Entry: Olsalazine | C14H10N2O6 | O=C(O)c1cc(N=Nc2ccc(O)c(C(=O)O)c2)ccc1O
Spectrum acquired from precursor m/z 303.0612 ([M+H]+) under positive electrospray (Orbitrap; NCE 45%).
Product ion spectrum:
81.033:6 91.017:18[C6H3O+] 119.012:100[C7H3O2+] 134.023:5[C7H4NO2+] 137.012:5 137.023:19[C7H5O3+] 155.049:10 165.006:5 165.029:14[C7H5N2O3+] 211.050:15[C12H7N2O2+] 239.045:6[C13H7N2O3+] 267.040:7[C14H7N2O4+] 274.047:12 285.051:21[C14H9N2O5+] 303.062:23[C14H11N2O6+]
